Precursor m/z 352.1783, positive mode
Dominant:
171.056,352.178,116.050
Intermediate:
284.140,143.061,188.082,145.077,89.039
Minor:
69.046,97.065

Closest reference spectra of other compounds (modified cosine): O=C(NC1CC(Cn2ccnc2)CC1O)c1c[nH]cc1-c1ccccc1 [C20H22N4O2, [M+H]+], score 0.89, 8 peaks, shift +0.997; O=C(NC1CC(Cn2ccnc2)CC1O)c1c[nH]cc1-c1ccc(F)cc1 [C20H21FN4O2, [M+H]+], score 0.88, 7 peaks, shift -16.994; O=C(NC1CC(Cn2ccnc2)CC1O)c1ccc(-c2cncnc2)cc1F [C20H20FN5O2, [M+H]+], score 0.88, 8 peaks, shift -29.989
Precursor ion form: [M+H]+
Formula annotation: C19H21N5O2
Major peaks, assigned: 284.140 C16H18N3O2+; 171.056 C10H7N2O+; 116.050 C8H6N+
Calc. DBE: 12
Connectivity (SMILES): O=C(NC1CC(Cn2ccnc2)CC1O)c1ccc(-c2cn[nH]c2)cc1
So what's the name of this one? rac-N-[(1R,2R)-2-hydroxy-4-[(1H-imidazol-1-yl)methyl]cyclopentyl]-4-(1H-pyrazol-4-yl)benzamide
Instrument: Bruker timsTOF Pro 2
Which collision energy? 20/40/60 eV combined
Collision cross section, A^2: 196.8
